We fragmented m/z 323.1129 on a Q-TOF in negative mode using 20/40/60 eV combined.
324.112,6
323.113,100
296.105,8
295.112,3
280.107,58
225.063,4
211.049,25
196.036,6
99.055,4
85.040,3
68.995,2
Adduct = [M-H]-
Neutral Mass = 324.1198
Candidate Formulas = C15H15F3N4O (+1.2 ppm), C12H25ClN4S2 (-2.3 ppm), C12H17ClN8O (-3.7 ppm); 56 CHNOPSFCl formulas within 10 ppm
Formula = C15H15F3N4O
Rdbe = 9
Smiles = NC(=O)C1CN(c2cc(C(F)(F)F)nc3ccccc23)CCN1
